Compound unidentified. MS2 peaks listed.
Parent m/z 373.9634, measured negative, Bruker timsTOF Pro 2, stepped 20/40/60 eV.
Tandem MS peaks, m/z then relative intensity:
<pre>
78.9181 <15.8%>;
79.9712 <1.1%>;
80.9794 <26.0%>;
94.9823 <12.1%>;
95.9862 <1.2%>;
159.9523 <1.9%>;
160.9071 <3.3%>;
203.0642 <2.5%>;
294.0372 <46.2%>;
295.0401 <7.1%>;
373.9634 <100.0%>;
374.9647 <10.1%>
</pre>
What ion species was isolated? [M-H]-
Top-ranked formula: C12H14BrN3O2S2
Structure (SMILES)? c1cn2c(n1)CC(CNS(=O)(=O)c1ccc(Br)s1)CC2
Annotated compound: 5-bromo-N-({5H,6H,7H,8H-imidazo[1,2-a]pyridin-7-yl}methyl)thiophene-2-sulfonamide
